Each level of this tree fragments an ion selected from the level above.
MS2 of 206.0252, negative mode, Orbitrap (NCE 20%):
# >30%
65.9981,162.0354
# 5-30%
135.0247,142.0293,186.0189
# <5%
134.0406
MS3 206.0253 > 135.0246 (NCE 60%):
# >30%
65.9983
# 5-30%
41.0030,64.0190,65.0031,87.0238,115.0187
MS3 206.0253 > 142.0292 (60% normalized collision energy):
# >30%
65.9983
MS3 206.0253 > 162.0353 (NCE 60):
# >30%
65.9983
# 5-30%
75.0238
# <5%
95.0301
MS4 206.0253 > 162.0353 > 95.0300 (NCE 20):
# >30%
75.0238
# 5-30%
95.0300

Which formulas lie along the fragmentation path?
C10H5FNO3- -(CHFO2)-> C9H4NO-
C10H5FNO3- -(CO2)-> C9H5FNO- -(C3HNO)-> C6H4F-
adduct: [M-H]-
formula: C10H6FNO3
smiles: O=C(O)c1cnoc1-c1ccccc1F
name: 5-(2-fluorophenyl)-1,2-oxazole-4-carboxylic acid
